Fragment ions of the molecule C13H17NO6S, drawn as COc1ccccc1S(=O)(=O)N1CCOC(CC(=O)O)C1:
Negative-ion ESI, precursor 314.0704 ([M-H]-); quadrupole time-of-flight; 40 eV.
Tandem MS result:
INTENSE, over 30%	186.0235
MODERATE, 5 to 30%	107.0374 [C6H5NO-]; 107.0490 [C7H7O-]; 155.9905; 228.0338; 230.0495
FAINT, up to 5%	108.0204 [C6H4O2-]; 141.0004 [C6H5O2S-]; 156.9981; 171.0139; 198.0192; 198.0245
CCS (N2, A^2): 187.4
